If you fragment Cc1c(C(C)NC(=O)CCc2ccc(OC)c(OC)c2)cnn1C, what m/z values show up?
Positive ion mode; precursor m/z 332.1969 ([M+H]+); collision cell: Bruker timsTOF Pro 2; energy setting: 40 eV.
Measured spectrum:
123.092   100%;
151.076   8%
